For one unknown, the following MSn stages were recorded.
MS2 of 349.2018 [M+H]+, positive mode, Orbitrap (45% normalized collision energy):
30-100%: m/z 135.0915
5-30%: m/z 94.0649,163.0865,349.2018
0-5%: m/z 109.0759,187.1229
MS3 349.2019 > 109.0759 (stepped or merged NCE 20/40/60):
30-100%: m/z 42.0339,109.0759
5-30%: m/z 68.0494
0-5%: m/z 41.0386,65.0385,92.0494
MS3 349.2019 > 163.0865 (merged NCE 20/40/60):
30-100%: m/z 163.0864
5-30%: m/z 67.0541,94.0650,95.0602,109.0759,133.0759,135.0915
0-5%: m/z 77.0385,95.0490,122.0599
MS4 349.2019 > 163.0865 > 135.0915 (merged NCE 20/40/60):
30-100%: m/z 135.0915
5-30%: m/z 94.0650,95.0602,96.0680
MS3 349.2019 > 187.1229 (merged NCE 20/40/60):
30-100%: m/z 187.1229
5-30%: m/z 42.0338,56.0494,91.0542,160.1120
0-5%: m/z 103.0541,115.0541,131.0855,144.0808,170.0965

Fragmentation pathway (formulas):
C21H25N4O+ -(C15H16N2O)-> C6H9N2+
C21H25N4O+ -(C12H14N2)-> C9H11N2O+ -(CO)-> C8H11N2+
C21H25N4O+ -(C9H10N2O)-> C12H15N2+
FORMULA: C21H24N4O
SMILES: Cc1nc2c([nH]1)CC(C(=O)N1CCC(C#N)(c3ccccc3)CC1)CC2
